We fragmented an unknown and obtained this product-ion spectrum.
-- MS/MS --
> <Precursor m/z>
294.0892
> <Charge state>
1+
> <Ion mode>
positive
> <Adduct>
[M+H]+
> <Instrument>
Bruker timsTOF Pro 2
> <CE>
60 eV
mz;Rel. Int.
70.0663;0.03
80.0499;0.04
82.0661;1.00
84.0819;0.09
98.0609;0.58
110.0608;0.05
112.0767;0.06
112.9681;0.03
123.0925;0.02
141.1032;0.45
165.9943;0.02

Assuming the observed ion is [M+H]+, M is 294.0892 - 1.0073 = 293.0819 Da.
Of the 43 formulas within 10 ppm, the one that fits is C11H14F3N3OS (+3.3 ppm, RDBE 5).
Observed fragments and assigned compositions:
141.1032 C7H13N2O+, loss of C4H2F3NS
112.0767 C6H10NO+, loss of C5H5F3N2S
110.0608 C6H8NO+, loss of C5H7F3N2S
98.0609 C5H8NO+, loss of C6H7F3N2S
84.0819 C5H10N+, loss of C6H5F3N2OS
82.0661 C5H8N+, loss of C6H7F3N2OS
80.0499 C5H6N+, loss of C6H9F3N2OS
Pretty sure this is CNC(=O)C1CCN(Cc2ncc(C(F)(F)F)s2)C1 - formula checks out as C11H14F3N3OS.
